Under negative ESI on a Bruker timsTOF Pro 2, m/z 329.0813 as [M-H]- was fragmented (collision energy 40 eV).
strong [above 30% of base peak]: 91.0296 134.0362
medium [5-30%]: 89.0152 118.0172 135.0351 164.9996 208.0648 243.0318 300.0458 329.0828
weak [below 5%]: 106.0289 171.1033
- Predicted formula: C16H15ClN4O2
- Propose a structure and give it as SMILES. CCC(NC(=O)c1ccc2n[nH]c(=O)n2c1)c1cccc(Cl)c1
